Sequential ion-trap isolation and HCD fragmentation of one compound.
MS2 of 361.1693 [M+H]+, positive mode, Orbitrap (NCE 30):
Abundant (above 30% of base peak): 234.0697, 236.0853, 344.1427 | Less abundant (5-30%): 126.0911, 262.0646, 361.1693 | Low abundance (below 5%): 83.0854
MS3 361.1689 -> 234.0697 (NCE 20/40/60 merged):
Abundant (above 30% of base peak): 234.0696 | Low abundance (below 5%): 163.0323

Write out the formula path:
C18H25N4O2S+ -(C7H13NO)-> C11H12N3OS+
Which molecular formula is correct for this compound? C18H24N4O2S
Please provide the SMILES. NC1CCCC(C(=O)Nc2ccc3nc(N4CCOCC4)sc3c2)C1
